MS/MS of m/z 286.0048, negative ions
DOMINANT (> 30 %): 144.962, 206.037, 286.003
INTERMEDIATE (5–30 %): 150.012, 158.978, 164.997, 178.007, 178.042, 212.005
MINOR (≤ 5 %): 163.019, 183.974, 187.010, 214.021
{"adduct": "[M-H]-", "formula": "C12H11Cl2NO3", "smiles": "O=C(O)CN(C(=O)c1cc(Cl)ccc1Cl)C1CC1", "instrument": "Bruker timsTOF Pro 2", "collision_energy": "20 eV", "ccs": "171.8"}
